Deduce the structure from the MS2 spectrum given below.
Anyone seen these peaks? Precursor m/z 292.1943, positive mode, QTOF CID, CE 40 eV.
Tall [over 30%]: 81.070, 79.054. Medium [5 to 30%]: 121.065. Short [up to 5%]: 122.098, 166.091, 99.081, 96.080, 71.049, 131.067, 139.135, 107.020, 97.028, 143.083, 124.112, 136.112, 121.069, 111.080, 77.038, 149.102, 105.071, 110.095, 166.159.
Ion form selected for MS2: [M+H]+
Composition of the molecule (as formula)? C14H29NO3S
Name: 3-ethoxy-N-(2-methanesulfonylethyl)-2,2-dimethyl-N-propylcyclobutan-1-amine
Structure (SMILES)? CCCN(CCS(C)(=O)=O)C1CC(OCC)C1(C)C
